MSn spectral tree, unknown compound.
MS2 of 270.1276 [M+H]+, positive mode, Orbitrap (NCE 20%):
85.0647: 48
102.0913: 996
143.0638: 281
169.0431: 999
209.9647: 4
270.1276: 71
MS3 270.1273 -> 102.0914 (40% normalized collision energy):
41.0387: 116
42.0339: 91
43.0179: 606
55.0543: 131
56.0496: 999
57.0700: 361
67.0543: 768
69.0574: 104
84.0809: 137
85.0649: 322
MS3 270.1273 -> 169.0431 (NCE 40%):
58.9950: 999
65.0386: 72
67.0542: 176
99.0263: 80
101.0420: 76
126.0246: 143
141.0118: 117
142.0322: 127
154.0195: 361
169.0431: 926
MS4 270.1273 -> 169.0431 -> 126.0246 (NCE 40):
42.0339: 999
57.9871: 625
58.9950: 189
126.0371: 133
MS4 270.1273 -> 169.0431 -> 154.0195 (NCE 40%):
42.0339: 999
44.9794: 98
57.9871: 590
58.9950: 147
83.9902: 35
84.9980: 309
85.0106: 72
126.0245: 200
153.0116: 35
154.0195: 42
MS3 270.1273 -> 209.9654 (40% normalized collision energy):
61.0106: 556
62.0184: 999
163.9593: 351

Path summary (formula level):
C12H20N3O2S+ -(C7H8N2OS)-> C5H12NO+
C12H20N3O2S+ -(C5H11NO)-> C7H9N2OS+ -(C2H3O)-> C5H6N2S+
C12H20N3O2S+ -(C5H11NO)-> C7H9N2OS+ -(CH3)-> C6H6N2OS+
{"formula": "C12H19N3O2S", "smiles": "CCc1nc(NC(=O)NCC2CCCO2)sc1C"}
